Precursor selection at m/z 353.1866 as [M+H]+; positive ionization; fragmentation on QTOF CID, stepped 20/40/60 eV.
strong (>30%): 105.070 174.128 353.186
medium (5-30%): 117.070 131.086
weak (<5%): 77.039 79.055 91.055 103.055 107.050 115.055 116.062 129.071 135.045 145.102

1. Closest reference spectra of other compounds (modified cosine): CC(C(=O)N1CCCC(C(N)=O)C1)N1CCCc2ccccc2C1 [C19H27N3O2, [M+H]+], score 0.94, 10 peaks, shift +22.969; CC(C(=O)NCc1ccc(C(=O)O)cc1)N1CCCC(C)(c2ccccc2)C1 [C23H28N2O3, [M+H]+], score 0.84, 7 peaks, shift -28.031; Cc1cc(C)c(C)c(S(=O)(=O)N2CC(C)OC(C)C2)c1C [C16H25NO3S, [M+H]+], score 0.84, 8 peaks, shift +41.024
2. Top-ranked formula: C21H24N2O3
3. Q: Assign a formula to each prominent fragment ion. 174.128 C12H16N+, 131.086 C10H11+, 117.070 C9H9+, 105.070 C8H9+, 91.055 C7H7+
4. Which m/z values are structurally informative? 91.055 = benzyl/tropylium
5. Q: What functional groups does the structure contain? carboxylic acid; amide; tertiary amine; benzene ring
6. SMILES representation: CC(C(=O)NCc1ccc(C(=O)O)cc1)N1CCCc2ccccc2C1
